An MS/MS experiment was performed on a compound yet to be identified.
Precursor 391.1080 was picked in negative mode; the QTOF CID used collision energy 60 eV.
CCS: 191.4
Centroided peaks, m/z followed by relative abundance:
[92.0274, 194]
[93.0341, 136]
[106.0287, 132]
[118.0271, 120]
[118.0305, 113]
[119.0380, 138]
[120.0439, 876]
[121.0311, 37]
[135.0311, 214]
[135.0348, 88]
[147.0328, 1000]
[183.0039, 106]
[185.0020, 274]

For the [M-H]- case the neutral comes to 391.1080 + 1.0073 = 392.1153 Da.
Accurate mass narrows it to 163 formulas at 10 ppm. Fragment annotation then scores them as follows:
C17H20N4O5S -0.4 ppm, 100%
C13H16F4N8S -0.5 ppm, 100%
C17H17F5N2O3 -1.7 ppm, 100%
C17H20N4O5S and C13H16F4N8S explain the fragments about equally well. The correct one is C17H20N4O5S (-0.4 ppm, RDBE 10).
What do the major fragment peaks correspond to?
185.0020 C6H5N2O3S-, loss of C11H14N2O2
120.0439 C7H6NO-, loss of C10H13N3O4S
118.0305 C7H4NO-, loss of C10H15N3O4S
106.0287 C6H4NO-, loss of C11H15N3O4S
93.0341 C6H5O-, loss of C11H14N4O4S
Candidate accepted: c12cc(S(=O)(=O)NC3CCCOC3c3cnn(C)c3)ccc1OCC(=O)N2, C17H20N4O5S.
